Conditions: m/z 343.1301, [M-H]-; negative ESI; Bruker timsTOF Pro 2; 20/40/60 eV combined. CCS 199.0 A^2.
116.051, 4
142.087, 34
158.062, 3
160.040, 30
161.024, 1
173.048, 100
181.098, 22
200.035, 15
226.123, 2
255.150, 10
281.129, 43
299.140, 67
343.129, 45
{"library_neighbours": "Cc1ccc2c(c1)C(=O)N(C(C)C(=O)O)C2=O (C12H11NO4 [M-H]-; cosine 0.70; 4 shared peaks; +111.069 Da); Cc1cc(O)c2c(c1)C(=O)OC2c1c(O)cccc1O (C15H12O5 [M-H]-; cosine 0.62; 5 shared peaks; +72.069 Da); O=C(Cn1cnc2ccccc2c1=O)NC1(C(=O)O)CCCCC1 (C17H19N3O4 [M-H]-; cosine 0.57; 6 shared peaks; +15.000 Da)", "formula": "C18H20N2O5", "fragments": "299.140 C17H19N2O3-, 281.129 C17H17N2O2-, 173.048 C10H7NO2-", "smiles": "Cc1ccc2c(c1)C(=O)N(CC(=O)N1CCCC(C)C1C(=O)O)C2=O"}
